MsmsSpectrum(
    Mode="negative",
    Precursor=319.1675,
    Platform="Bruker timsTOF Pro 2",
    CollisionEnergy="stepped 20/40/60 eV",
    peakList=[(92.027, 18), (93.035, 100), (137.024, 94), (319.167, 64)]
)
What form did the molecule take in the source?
[M-H]-
Monoisotopic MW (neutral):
320.1736
Formulas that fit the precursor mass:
C20H23F3 (-1.3 ppm), C17H24N2O4 (+3.7 ppm), C17H27ClF2O (+9.1 ppm); 29 CHNOPSFCl formulas within 10 ppm
Formula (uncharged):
C17H24N2O4
Fragmentation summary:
137.024 C7H5O3-; 93.035 C6H5O-; 92.027 C6H4O-
Propose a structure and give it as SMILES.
CCCN1CCCC1C(=O)NCCOc1ccc(C(=O)O)cc1
